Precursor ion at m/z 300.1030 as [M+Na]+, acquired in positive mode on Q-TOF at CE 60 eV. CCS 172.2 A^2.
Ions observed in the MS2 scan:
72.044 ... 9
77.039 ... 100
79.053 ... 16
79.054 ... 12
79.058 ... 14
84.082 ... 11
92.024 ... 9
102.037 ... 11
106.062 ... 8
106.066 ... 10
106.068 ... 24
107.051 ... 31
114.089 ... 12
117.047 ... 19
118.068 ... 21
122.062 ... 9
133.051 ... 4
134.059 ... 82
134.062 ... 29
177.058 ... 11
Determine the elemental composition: C15H19NO2S. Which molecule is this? 5-methyl-3-({[4-(propan-2-yl)phenyl]methanesulfinyl}methyl)-1,2-oxazole. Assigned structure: Cc1cc(CS(=O)Cc2ccc(C(C)C)cc2)no1.
